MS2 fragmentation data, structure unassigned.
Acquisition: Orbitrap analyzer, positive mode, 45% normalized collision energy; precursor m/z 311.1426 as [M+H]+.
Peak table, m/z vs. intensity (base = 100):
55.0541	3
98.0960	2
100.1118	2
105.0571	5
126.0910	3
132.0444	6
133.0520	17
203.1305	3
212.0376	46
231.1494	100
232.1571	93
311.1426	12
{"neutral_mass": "310.1351", "precursor_ion": "C15H23N2O3S+", "fragments": "232.1571 C14H20N2O+, 231.1494 C14H19N2O+, 212.0376 C9H10NO3S+, 203.1305 C13H17NO+, 133.0520 C8H7NO+, 132.0444 C8H6NO+, 105.0571 C7H7N+, 55.0541 C4H7+", "formula": "C15H22N2O3S", "rdbe": "6", "groups": "amide, aniline nitrogen, sulfonamide, benzene ring", "smiles": "CN(c1ccc(C(=O)N2CCCCCC2)cc1)S(C)(=O)=O"}
